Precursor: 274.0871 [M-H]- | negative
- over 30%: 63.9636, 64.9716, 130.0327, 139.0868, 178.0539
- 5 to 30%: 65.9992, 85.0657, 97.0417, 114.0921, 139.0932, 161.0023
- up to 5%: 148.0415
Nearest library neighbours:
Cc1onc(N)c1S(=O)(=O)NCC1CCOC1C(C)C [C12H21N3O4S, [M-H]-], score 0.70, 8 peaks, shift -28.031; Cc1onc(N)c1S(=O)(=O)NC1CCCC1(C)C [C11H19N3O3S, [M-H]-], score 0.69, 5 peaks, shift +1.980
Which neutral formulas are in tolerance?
C10H17N3O4S (+1.5 ppm), C11H13N7S (-3.4 ppm), C8H19FNO6P (+3.5 ppm), C11H10FN7O (+4.7 ppm), C12H15F2NO4 (-9.2 ppm); 33 CHNOPSFCl formulas within 10 ppm
From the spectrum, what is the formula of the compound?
C10H17N3O4S
Fragment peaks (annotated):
178.0539 C6H12NO3S-; 130.0327 C5H8NOS-; 64.9716 HO2S-
SMILES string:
CCC1(CNS(=O)(=O)c2c(N)noc2C)COC1
MS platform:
Bruker timsTOF Pro 2
CE:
40 eV
CCS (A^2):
160.0
